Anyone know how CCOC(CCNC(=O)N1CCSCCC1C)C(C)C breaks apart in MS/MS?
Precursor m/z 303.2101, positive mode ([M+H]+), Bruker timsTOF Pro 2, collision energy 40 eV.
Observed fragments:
76.0220,111 C2H6NS+|87.0265,140 C4H7S+|90.0380,77 C3H8NS+|104.0172,492 C3H6NOS+|115.0583,444 C6H11S+|116.0172,169 C4H6NOS+|132.0851,999 C6H14NS+|134.0812,66
Ion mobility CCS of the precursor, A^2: 172.2
